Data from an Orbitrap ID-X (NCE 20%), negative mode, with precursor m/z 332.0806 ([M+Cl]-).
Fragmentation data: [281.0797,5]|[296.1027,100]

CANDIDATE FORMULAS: C16H15N3O3 (-0.5 ppm), C13H19ClF3NO (+1.6 ppm), C9H21ClN5O2P (-3.2 ppm), C11H18F3N3OS (-3.6 ppm); 17 CHNOPSFCl formulas within 5 ppm
FORMULA: C16H15N3O3
PRECURSOR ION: C16H15ClN3O3-
FRAGMENTS: 296.1027 C16H14N3O3-, 281.0797 C15H11N3O3-
GROUPS: phenol; methoxy; aniline nitrogen; benzene ring; pyrimidine
SMILES: COc1cc2ncnc(Nc3cccc(O)c3)c2cc1OC
NAME: whi-p180
